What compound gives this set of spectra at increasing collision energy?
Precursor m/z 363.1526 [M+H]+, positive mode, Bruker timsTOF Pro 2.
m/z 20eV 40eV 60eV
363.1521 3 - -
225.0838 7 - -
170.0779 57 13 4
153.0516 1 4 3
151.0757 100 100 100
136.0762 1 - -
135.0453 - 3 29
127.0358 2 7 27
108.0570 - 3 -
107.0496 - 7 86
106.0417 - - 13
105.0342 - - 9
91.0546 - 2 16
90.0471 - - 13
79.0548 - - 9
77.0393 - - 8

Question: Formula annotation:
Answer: C19H20F2N2O3
Question: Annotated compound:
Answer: 3-[2-(2,6-difluorophenyl)cyclopropyl]-1-[(3,4-dimethoxyphenyl)methyl]urea
Question: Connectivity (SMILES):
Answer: COc1ccc(CNC(=O)NC2CC2c2c(F)cccc2F)cc1OC
